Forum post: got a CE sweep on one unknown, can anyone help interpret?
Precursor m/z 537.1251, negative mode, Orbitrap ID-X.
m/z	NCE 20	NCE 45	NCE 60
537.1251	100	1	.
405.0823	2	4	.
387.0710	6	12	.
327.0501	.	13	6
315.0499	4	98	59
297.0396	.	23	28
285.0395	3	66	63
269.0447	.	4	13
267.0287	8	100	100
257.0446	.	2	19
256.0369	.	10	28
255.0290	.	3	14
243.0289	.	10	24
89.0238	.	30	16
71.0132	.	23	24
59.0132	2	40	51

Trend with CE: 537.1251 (C24H25O14-) dominant early, 267.0287 (C15H7O5-) dominant late.
Ion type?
[M-H]-
Propose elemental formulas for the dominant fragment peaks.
387.0710 C19H15O9-, 327.0501 C17H11O7-, 315.0499 C16H11O7-, 297.0396 C16H9O6-, 285.0395 C15H9O6-, 269.0447 C15H9O5-, 267.0287 C15H7O5-, 257.0446 C14H9O5-
Determine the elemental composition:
C24H26O14
Natural-product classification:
Shikimates and Phenylpropanoids / Xanthones
Structure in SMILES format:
Oc1c(C2OC(CO)C(O)C(O)C2OC2OCC(O)(CO)C2O)c(O)cc2oc3ccc(O)cc3c(=O)c12
Which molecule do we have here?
Sibiricaxanthone B
